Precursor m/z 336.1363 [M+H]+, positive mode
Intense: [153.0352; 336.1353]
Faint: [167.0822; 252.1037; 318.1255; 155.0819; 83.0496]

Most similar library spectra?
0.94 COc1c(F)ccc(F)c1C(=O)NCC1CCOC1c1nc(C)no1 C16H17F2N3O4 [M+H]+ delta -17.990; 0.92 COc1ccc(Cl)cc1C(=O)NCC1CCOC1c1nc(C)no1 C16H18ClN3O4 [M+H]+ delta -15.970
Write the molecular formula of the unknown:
C16H18FN3O4
Structure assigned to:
4-fluoro-3-methoxy-N-{[(2S,3S)-2-(3-methyl-1,2,4-oxadiazol-5-yl)oxolan-3-yl]methyl}benzamide
Tentative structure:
COc1cc(C(=O)NCC2CCOC2c2nc(C)no2)ccc1F
Which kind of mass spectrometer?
Bruker timsTOF Pro 2
Energy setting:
20 eV
CCS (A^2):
177.3
